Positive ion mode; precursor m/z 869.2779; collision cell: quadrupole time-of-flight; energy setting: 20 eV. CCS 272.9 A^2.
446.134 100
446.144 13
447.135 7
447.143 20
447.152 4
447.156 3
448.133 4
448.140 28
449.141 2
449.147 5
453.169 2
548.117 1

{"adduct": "[2M+Na]+", "formula": "C22H22ClN5O2", "precursor_ion": "C44H44Cl2N10NaO4+"}
